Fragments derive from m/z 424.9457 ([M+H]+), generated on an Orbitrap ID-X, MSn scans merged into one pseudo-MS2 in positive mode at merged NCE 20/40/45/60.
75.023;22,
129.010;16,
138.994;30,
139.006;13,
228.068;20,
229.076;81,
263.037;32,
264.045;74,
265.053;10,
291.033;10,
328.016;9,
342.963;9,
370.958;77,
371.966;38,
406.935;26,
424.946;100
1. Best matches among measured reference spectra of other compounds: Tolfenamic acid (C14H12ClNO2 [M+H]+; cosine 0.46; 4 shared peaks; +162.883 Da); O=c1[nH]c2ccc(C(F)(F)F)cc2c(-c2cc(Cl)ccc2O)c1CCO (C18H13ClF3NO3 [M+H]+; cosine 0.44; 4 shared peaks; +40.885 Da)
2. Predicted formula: C17H11BrCl2N2O2
3. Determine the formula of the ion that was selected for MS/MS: C17H12BrCl2N2O2+
4. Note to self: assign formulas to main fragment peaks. 406.935 C17H10BrCl2N2O+, 371.966 C17H10BrClN2O+, 370.958 C17H9BrClN2O+, 291.033 C17H8ClN2O+, 265.053 C16H10ClN2+, 264.045 C16H9ClN2+, 263.037 C16H8ClN2+, 75.023 C6H3+
5. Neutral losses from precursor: H2O (water) to 406.935
6. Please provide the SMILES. CC(=O)c1c(Nc2ccc(Cl)cc2)[nH]c2c(Br)ccc(Cl)c2c1=O
